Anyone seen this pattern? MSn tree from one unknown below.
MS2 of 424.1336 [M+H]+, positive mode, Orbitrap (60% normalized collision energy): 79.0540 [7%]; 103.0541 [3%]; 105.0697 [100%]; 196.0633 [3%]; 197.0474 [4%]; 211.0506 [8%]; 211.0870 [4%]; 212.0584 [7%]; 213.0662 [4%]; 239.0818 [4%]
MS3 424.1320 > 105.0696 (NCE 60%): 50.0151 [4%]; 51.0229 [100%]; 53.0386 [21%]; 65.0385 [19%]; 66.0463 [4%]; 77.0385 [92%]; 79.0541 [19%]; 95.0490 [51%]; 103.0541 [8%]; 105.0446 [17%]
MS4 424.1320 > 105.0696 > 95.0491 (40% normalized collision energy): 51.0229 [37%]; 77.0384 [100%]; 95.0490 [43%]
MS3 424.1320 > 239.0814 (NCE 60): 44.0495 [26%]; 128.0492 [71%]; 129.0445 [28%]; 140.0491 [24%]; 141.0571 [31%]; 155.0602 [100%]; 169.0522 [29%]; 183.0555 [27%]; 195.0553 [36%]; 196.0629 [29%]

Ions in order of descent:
C22H22N3O4S+ -(C14H13N3O4S)-> C8H9+
C22H22N3O4S+ -(C8H11NO2S)-> C14H11N2O2+
{"formula": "C22H21N3O4S", "smiles": "CCN1C(=O)c2cc(S(=O)(=O)NCc3cccc(C)c3)ccc2Oc2cccnc21"}
